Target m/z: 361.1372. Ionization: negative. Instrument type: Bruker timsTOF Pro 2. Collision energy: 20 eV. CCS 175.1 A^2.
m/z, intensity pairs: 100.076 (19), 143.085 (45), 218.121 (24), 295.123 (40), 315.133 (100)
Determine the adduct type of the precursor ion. [M+HCOO]-. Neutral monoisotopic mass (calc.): 316.1399. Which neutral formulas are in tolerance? C15H19F3N2O2 (-2.7 ppm), C9H24N4O6S (-8.4 ppm), C14H24ClF3O2 (-8.5 ppm); 43 CHNOPSFCl formulas within 10 ppm. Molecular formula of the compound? C15H19F3N2O2. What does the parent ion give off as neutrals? CH2O2 (formic acid from the adduct) to 315.133. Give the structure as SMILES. CCC1(O)CN(C(=O)NC(Cc2ccccc2)C(F)(F)F)C1.
